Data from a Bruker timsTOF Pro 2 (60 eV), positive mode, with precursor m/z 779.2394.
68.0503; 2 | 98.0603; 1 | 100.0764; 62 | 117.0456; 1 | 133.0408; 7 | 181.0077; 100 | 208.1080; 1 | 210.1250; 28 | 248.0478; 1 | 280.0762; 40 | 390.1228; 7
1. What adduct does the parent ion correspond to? [2M+H]+
2. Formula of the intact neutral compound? C17H19N5O4S
3. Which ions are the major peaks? 390.1228 C17H20N5O4S+, 133.0408 C7H5N2O+, 100.0764 C5H10NO+
4. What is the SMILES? COC1CC(c2nc(C3CC3)no2)N(S(=O)(=O)c2c[nH]c3ncccc23)C1
